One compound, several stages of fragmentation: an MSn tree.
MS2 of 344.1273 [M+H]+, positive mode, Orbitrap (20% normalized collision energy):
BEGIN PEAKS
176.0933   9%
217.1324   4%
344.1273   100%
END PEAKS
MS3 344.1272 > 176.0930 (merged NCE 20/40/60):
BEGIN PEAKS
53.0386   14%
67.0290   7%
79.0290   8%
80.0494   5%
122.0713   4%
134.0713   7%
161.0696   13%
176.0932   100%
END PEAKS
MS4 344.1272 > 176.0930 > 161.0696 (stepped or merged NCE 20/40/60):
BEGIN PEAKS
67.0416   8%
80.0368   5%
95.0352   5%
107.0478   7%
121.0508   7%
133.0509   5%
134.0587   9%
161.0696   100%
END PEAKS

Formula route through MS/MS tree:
C17H19ClN5O+ -(C9H9ClO)-> C8H10N5+ -(CH3)-> C7H7N5+
Formula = C17H18ClN5O
Smiles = CCc1cc(N2CCC(Oc3ccc(Cl)cc3)C2)n2ncnc2n1
Name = 3-(4-chlorophenoxy)-1-{5-ethyl-[1,2,4]triazolo[1,5-a]pyrimidin-7-yl}pyrrolidine
